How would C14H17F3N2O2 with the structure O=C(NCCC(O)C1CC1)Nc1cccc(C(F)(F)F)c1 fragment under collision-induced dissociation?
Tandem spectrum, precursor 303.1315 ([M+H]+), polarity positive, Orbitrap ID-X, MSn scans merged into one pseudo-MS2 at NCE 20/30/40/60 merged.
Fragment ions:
high: 285.1206 [C14H16F3N2O+]	98.0961 [C6H12N+]	81.0695 [C6H9+]	79.0539 [C6H7+]	56.0493 [C3H6N+]
mid: 217.0581 [C9H8F3N2O+]	69.0572 [C4H7N+]	55.0540 [C4H7+]	53.0383 [C4H5+]
low: 139.0553
